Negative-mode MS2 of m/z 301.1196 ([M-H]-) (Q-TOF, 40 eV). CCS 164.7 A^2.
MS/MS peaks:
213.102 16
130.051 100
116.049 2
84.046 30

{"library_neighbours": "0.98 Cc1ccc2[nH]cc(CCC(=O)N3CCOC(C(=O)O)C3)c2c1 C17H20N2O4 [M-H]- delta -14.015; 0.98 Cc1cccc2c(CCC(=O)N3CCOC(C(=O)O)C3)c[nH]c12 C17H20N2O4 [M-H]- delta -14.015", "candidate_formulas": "C16H18N2O4 (+0.7 ppm), C9H23N2O7P (+8.6 ppm), C14H17F3N2O2 (+8.8 ppm), C12H14N8O2 (+9.6 ppm); 41 CHNOPSFCl formulas within 10 ppm", "formula": "C16H18N2O4", "fragments": "213.102 C13H13N2O-; 130.051 C5H8NO3-; 84.046 C4H6NO-", "groups": "carboxylic acid; amide; benzene ring; indole; morpholine", "smiles": "O=C(O)C1CN(C(=O)CCc2c[nH]c3ccccc23)CCO1"}
